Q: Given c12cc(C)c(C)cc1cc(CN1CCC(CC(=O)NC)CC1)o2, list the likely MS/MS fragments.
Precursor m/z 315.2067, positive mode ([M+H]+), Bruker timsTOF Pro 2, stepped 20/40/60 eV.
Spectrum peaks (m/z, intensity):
strong (>30%): 159.0808
medium (5-30%): 91.0542 116.0621
weak (<5%): 115.0543 144.0573 315.2073
CCS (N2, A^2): 181.5
